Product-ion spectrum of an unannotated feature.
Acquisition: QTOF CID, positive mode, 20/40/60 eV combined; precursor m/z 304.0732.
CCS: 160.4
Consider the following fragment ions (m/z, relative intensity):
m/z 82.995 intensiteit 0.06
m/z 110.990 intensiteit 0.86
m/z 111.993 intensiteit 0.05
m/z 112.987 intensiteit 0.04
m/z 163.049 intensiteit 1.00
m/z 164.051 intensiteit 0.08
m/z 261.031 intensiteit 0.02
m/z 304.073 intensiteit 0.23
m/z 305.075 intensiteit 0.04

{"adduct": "[M+H]+", "neutral_mass": "303.0653", "precursor_ion": "C12H13F3N3OS+", "fragments": "163.049 C6H6F3N2+, 110.990 C5H3OS+, 82.995 C4H3S+", "formula": "C12H12F3N3OS", "rdbe": "7", "groups": "amide, thiophene, imidazole, trifluoromethyl", "smiles": "CN(Cc1nccn1CC(F)(F)F)C(=O)c1cccs1"}
